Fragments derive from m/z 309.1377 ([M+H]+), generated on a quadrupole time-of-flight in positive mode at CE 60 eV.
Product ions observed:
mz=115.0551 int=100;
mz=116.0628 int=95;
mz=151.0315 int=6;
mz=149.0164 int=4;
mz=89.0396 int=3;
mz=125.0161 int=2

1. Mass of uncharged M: 308.1292
2. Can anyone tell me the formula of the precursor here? C16H22ClN2O2+
3. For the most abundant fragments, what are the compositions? 151.0315 C9H8Cl+; 116.0628 C9H8+; 115.0551 C9H7+
4. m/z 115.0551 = C9H7+
5. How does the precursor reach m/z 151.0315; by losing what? C7H14N2O2
6. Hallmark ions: 125.0161 = chlorobenzyl
7. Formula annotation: C16H21ClN2O2
8. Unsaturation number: 7
9. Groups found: amide, tertiary amine, benzene ring, morpholine, aryl chloride
10. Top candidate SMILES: CN1CCOC(CNC(=O)C2(c3cccc(Cl)c3)CC2)C1
